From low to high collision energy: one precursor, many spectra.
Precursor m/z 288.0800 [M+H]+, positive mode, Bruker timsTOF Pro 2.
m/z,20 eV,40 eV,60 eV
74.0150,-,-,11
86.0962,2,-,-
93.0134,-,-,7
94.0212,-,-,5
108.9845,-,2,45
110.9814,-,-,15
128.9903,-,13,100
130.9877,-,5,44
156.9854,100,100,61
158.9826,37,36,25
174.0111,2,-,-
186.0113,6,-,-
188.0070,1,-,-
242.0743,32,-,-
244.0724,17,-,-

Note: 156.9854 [C7H3ClFO+] is the top peak at low CE, replaced by 128.9903 [C6H3ClF+] once the energy is high.
formula	C13H15ClFNO3
smiles	CC(C)CC(NC(=O)c1c(F)cccc1Cl)C(=O)O
